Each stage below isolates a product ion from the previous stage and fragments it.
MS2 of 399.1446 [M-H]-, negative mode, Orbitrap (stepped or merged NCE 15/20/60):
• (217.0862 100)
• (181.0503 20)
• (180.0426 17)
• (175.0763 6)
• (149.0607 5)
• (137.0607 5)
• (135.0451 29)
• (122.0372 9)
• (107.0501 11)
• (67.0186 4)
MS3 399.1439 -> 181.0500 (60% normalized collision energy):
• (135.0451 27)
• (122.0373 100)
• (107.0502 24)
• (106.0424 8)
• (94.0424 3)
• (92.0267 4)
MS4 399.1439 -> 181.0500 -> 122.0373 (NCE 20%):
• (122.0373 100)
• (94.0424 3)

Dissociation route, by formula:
C22H23O7- -(C13H14O3)-> C9H9O4- -(C2H3O2)-> C7H6O2-
- What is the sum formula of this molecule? C22H24O7
- Inferred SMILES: C(C)=CC1=CC2=C(CO1)C(=O)C(C)(OC(=O)c1c(C)cc(O)cc1OC)C(O)C2
- Name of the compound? Kasanosin C
